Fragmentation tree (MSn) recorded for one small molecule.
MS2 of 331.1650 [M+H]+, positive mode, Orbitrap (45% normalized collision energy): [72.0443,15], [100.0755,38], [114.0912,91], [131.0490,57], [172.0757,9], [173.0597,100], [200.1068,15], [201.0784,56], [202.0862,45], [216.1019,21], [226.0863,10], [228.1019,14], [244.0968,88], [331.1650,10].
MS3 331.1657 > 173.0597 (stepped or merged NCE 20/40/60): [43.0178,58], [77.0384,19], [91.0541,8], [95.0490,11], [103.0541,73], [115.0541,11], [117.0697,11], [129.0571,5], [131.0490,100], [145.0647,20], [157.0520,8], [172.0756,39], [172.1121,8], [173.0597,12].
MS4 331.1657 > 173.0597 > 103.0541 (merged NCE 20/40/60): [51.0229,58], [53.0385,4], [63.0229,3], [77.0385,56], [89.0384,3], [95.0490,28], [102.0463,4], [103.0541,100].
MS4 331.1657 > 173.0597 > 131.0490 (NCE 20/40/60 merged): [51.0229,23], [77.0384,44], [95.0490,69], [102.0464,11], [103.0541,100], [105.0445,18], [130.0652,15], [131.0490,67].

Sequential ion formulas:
C18H23N2O4+ -(C7H14N2O2)-> C11H9O2+ -(C3H2O2)-> C8H7+
C18H23N2O4+ -(C7H14N2O2)-> C11H9O2+ -(C2H2O)-> C9H7O+
1. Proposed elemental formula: C18H22N2O4
2. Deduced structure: CC(=O)C1=C(O)C(=O)N(CCN2CCOCC2)C1c1ccccc1
